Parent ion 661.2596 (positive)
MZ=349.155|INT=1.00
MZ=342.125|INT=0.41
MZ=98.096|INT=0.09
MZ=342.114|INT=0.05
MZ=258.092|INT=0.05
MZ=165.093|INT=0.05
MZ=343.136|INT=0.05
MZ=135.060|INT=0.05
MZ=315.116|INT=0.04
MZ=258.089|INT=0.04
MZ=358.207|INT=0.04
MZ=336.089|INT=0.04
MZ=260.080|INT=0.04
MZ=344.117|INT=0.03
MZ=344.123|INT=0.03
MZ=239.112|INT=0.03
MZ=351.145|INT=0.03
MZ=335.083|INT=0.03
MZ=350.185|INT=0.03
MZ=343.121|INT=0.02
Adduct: [2M+Na]+
Neutral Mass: 319.1354
Formula: C16H21N3O2S
Name: N-[1-(5-methyl-1,2,4-oxadiazol-3-yl)cyclohexyl]-3-(thiophen-2-yl)propanamide
Smiles: Cc1nc(C2(NC(=O)CCc3cccs3)CCCCC2)no1
Instrument: Bruker timsTOF Pro 2
Collision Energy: 60 eV
Ccs: 253.4
